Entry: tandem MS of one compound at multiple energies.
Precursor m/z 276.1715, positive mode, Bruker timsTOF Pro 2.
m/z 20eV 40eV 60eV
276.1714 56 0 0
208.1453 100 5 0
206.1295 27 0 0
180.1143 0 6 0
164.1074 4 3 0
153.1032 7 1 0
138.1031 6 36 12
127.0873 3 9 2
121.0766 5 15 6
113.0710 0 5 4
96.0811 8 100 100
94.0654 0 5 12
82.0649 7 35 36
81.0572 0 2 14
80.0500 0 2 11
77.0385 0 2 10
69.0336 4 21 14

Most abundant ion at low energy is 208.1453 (C11H18N3O+); at high energy it is 96.0811 (C6H10N+).
{"adduct": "[M+H]+", "formula": "C15H21N3O2", "smiles": "CC(C)c1nnc(C23CCC2CCN3C(=O)C2CC2)o1"}
